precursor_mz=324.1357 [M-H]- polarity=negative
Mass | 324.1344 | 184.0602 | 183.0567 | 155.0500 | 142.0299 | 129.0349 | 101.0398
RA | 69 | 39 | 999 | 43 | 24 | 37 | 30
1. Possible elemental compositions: C18H19N3O3 (+1.0 ppm), C11H25ClN5O2P (-1.4 ppm), C14H23F3NO2P (+3.5 ppm), C9H24N7O2PS (-6.2 ppm); 39 CHNOPSFCl formulas within 10 ppm
2. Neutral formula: C18H19N3O3
3. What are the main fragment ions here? 183.0567 C11H7N2O-; 101.0398 C8H5-
4. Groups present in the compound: amide; alcohol; benzene ring; furan; pyrazole
5. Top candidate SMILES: c12ccccc1oc(-c1n[nH]cc1C(=O)NCC1(CCO)CC1)c2
6. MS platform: Bruker timsTOF Pro 2
7. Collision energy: 40 eV
8. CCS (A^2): 191.9
